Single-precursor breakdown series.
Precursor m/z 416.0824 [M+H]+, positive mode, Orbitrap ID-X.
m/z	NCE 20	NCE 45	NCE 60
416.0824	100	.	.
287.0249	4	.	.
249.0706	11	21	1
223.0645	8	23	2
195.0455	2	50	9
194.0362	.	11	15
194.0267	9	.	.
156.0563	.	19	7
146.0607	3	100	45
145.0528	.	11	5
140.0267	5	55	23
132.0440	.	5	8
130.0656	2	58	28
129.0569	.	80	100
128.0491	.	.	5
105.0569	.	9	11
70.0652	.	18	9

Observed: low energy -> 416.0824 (C20H19ClN3O3S+) base peak; high energy -> 129.0569 (C9H7N+) base peak.
Composition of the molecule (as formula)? C20H18ClN3O3S
Give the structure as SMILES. CN(C1CCN(c2ccccc2Cl)C1=O)S(=O)(=O)c1cccc2cnccc12
What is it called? N-[1-(2-chlorophenyl)-2-oxopyrrolidin-3-yl]-N-methylisoquinoline-5-sulfonamide
